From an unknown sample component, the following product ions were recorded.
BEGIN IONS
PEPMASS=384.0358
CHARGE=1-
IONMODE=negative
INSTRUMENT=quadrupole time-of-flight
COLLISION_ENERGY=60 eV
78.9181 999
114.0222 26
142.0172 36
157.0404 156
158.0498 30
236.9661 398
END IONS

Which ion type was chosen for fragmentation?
[M-H]-
Exact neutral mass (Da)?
385.0426
Composition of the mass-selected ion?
C18H15BrN3O2-
Product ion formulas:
236.9661 C9H6BrN2O-, 157.0404 C9H5N2O-, 78.9181 Br-
Looking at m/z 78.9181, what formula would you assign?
Br-
If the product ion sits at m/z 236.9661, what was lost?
C9H9NO
Which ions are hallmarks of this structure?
78.9181 = bromide
What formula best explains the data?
C18H16BrN3O2
double_bond_equivalents:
12
Which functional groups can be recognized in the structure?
amide, benzene ring, pyrimidine, aryl bromide
Translate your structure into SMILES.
O=C(Cc1nc2ccc(Br)cc2c(=O)[nH]1)NCCc1ccccc1
Chemical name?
2-(6-bromo-4-oxo-3,4-dihydroquinazolin-2-yl)-N-(2-phenylethyl)acetamide
